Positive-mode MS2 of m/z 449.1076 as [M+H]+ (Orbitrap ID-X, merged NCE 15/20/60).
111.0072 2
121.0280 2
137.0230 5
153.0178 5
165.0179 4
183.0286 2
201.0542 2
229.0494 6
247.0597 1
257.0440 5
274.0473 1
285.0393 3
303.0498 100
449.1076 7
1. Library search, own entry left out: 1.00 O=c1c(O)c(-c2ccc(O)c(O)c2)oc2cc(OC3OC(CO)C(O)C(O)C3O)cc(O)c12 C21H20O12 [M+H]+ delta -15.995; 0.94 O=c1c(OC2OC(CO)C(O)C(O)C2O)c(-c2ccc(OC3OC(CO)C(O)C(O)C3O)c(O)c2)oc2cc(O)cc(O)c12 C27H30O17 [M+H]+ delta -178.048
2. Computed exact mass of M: 448.1006
3. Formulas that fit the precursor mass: C21H20O11 (-0.5 ppm), C25H18ClF5 (-3.1 ppm), C18H12F4N8O2 (-3.6 ppm), C11H21ClF4N4O8 (+4.3 ppm); 167 CHNOPSFCl formulas within 5 ppm
4. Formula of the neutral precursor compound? C21H20O11
5. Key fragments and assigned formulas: 303.0498 C15H11O7+; 257.0440 C14H9O5+; 165.0179 C8H5O4+; 153.0178 C7H5O4+
6. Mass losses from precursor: C6H10O4 (an anhydro-deoxyhexose) to 303.0498
7. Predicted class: Phenylpropanoids and polyketides / Flavonoids
8. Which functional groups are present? phenol, alcohol, glycoside, benzene ring
9. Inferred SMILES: CC1OC(Oc2cc(O)c3c(=O)c(O)c(-c4ccc(O)c(O)c4)oc3c2)C(O)C(O)C1O
10. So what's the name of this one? Vincetoxicoside B
